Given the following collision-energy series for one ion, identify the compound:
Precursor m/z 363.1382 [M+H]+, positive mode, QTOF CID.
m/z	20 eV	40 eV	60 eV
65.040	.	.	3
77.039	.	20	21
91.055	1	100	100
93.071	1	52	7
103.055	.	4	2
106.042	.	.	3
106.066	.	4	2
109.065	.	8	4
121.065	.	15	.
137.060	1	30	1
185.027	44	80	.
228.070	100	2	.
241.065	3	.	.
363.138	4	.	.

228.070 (C10H14NO3S+) is most intense at low collision energy but is overtaken by 91.055 (C7H7+) at high collision energy.
Can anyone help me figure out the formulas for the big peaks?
228.070 C10H14NO3S+; 185.027 C8H9O3S+; 121.065 C8H9O+; 93.071 C7H9+; 91.055 C7H7+; 77.039 C6H5+
Best-fit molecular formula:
C18H22N2O4S
Putative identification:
2-(N-methyl-2-methoxy-5-methylbenzenesulfonamido)-N-(4-methylphenyl)acetamide
Structure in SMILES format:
COc1ccc(C)cc1S(=O)(=O)N(C)CC(=O)Nc1ccc(C)cc1
